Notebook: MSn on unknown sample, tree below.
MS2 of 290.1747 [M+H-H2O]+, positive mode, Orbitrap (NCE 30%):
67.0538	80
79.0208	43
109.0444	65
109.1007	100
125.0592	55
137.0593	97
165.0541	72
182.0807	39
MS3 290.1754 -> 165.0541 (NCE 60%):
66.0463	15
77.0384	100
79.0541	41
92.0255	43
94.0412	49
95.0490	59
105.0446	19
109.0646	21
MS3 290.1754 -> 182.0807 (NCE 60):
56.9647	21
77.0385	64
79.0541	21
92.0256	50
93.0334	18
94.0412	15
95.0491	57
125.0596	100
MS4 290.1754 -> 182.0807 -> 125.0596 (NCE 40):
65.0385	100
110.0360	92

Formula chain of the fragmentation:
C17H24NO3+ -(C8H15N)-> C9H9O3+
C17H24NO3+ -(C8H12)-> C9H12NO3+ -(C2H3NO)-> C7H9O2+
Formula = C17H25NO4
Smiles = COc1cccc(OCC(=O)NCC(O)C2CCCCC2)c1
